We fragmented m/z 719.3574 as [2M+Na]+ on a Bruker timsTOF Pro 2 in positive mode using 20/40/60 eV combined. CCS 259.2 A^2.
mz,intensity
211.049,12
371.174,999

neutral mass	348.1838
precursor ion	C44H48N4NaO4+
fragments	371.174 C22H24N2NaO2+
formula	C22H24N2O2
rdbe	12
groups	amide; benzene ring; pyridine
smiles	CCc1ccc(C(NC(=O)c2cc3ccccc3[nH]c2=O)C(C)C)cc1
name	N-[1-(4-ethylphenyl)-2-methylpropyl]-2-oxo-1,2-dihydroquinoline-3-carboxamide
